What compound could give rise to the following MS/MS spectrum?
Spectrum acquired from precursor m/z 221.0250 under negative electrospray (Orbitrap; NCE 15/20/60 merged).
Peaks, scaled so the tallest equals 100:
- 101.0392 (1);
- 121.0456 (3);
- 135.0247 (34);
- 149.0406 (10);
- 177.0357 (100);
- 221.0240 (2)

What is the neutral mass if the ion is [M-H]-? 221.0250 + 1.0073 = 222.0323 Da.
Tolerance 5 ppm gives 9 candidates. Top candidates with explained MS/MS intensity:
C7H12ClN2O2P -1.0 ppm, 91%
C9H9F3OS -1.5 ppm, 33%
C5H8FN4O3P +2.1 ppm, 24%
C11H7FO4 -2.5 ppm, 100%
C12H8F2S +3.6 ppm, 3%
C11H7FO4 accounts for m/z 149.0406 as C9H6FO-, something the runner-up C7H12ClN2O2P cannot do.
Looks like C11H7FO4 is the answer: fragments fit, -2.5 ppm, RDBE 8.
Subformula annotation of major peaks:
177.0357 C10H6FO2-, loss of carbon dioxide (CO2)
149.0406 C9H6FO-, loss of C2O3
135.0247 C8H4FO-, loss of C3H2O3
Fragments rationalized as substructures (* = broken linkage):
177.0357 *c1c(C)c2ccc(F)cc2oc1=O
Here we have 7-fluoro-4-methyl-2-oxo-2H-chromene-3-carboxylic acid, C11H7FO4, whose SMILES is Cc1c(C(=O)O)c(=O)oc2cc(F)ccc12.
